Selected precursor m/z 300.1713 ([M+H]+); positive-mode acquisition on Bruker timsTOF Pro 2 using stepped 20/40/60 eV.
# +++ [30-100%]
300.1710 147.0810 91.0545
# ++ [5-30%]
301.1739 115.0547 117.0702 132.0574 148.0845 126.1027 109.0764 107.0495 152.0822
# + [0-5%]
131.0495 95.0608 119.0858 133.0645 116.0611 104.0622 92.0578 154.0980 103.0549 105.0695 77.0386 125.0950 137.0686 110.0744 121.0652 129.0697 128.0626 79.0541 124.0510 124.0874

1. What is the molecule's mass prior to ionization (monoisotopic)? 299.1634
2. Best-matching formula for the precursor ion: C17H22N3O2+
3. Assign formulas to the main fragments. 147.0810 C10H11O+, 132.0574 C7H6N3+, 117.0702 C9H9+, 115.0547 C9H7+, 91.0545 C7H7+
4. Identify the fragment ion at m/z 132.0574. C7H6N3+
5. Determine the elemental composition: C17H21N3O2
6. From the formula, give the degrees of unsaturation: 9
7. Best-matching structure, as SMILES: CCc1nn(C)cc1NC(=O)C1CCc2ccc(OC)cc21
